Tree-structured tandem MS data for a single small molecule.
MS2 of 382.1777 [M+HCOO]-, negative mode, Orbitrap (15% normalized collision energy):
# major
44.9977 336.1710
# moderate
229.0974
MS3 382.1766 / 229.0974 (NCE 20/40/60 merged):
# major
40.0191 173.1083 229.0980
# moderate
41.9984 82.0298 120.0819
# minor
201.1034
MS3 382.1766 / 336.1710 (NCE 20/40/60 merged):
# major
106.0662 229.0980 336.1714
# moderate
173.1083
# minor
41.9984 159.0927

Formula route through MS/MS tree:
C21H24N3O4-, minus C8H11NO2 gives C13H13N2O2-
C21H24N3O4-, minus CH2O2 gives C20H22N3O2-
Which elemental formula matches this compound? C20H23N3O2
Best-matching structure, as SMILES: Cc1ccc(N2CCC(NC(=O)Nc3ccccc3C)C2=O)cc1C
Compound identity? 3-[1-(3,4-DIMETHYLPHENYL)-2-OXOPYRROLIDIN-3-YL]-1-(2-METHYLPHENYL)UREA
